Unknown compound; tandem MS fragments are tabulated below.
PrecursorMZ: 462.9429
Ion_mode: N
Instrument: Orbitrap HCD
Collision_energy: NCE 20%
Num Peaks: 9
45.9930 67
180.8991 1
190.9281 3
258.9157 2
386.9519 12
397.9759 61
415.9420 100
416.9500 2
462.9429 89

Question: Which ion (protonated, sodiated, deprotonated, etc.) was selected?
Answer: [M-H]-
Question: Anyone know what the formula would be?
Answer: C13H4Cl2F6N4O4
Question: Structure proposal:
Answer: O=[N+]([O-])c1cc(C(F)(F)F)c(Cl)c([N+](=O)[O-])c1Nc1ncc(C(F)(F)F)cc1Cl
Question: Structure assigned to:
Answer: Fluazinam
